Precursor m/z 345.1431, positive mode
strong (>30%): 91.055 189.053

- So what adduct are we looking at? [M+H]+
- Which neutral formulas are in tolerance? C21H25ClS (-2.1 ppm), C16H19F3N2O3 (+3.0 ppm), C18H20N2O5 (-4.1 ppm), C16H22ClF5 (+8.1 ppm), C16H25ClN2O2S (+9.6 ppm); 71 CHNOPSFCl formulas within 10 ppm
- Determine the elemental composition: C16H19F3N2O3
- Translate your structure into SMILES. C(Oc1ccccc1CNC(=O)NC1CC2CCC1O2)C(F)(F)F
- Instrument: Bruker timsTOF Pro 2
- CE: 40 eV
- Collision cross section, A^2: 176.7
